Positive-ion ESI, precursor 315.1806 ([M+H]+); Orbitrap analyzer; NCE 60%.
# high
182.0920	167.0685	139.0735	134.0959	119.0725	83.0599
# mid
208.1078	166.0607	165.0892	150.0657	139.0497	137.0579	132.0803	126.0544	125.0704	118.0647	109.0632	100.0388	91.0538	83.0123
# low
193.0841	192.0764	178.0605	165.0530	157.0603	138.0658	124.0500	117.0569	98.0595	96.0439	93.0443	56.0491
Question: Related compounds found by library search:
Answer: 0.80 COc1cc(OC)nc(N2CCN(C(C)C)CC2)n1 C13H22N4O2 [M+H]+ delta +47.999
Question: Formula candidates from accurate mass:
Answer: C10H19FN10O (+1.9 ppm), C14H28F2O3S (+1.9 ppm), C13H27FO7 (-2.4 ppm), C17H22N4O2 (-3.0 ppm); 16 CHNOPSFCl formulas within 5 ppm
Question: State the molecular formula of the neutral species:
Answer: C17H22N4O2
Question: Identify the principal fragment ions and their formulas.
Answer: 182.0920 C8H12N3O2+, 167.0685 C7H9N3O2+, 166.0607 C7H8N3O2+, 139.0735 C6H9N3O+, 137.0579 C6H7N3O+, 134.0959 C9H12N+, 119.0725 C8H9N+, 83.0599 C4H7N2+
Question: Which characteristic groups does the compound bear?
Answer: methoxy; aniline nitrogen; benzene ring; piperazine; pyrimidine
Question: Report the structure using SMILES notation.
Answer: COc1cc(OC)nc(N2CCN(c3cccc(C)c3)CC2)n1
